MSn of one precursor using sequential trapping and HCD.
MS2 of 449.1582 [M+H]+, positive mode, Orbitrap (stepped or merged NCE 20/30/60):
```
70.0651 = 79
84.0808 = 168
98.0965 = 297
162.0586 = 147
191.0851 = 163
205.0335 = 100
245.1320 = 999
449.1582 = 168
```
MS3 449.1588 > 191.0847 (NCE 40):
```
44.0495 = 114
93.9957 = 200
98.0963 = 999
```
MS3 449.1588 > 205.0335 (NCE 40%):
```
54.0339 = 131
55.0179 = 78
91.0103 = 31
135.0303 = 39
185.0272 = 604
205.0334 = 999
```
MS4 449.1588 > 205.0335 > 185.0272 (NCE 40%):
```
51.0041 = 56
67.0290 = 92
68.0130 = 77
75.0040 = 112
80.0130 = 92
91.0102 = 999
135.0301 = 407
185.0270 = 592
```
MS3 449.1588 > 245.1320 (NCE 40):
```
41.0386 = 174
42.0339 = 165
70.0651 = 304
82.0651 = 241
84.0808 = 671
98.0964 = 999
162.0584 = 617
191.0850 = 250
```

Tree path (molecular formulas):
C17H24F3N6O3S+ -(C10H9F3N4O)-> C7H15N2O2S+
C17H24F3N6O3S+ -(C11H20N2O2S)-> C6H4F3N4O+ -(FH)-> C6H3F2N4O+
Anyone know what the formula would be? C17H23F3N6O3S. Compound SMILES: O=S(=O)(N1CCCCCC1)N1CCC(COc2ccc3nnc(C(F)(F)F)n3n2)C1.
